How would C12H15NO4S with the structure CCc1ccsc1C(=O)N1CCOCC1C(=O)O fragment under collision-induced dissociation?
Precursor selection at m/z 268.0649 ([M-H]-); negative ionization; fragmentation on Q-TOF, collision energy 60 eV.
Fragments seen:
(82.996 999)
(111.028 673)
(96.004 445)
(85.012 216)
